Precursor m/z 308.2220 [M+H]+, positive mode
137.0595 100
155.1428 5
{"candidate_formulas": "C18H29NO3 (-0.1 ppm), C11H29N7OS (-2.3 ppm), C13H30ClN5O (+2.7 ppm), C12H30N5O2P (+3.3 ppm), C15H30FNO4 (-3.8 ppm); 7 CHNOPSFCl formulas within 5 ppm", "formula": "C18H29NO3", "class": "Benzenoids / Phenols", "smiles": "CCCCCCCCCC(=O)NCc1ccc(O)c(OC)c1", "name": "n-vanillyldecanamide", "reported_from": "Capsicum annuum", "instrument": "Orbitrap ID-X", "collision_energy": "NCE 20"}
